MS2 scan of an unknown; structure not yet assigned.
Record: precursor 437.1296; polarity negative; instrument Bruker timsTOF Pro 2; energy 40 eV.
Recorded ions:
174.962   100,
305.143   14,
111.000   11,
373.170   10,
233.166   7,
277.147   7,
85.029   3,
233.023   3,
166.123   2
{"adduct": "[M-H]-", "neutral_mass": "438.1380", "precursor_ion": "C21H26ClN2O4S-", "formula": "C21H27ClN2O4S", "rdbe": "9", "groups": "amide; lactam; benzene ring; aryl chloride", "smiles": "O=C1C(NC(=O)C2(S(=O)(=O)c3ccc(Cl)cc3)CC2)CCCN1C1CCCCC1"}
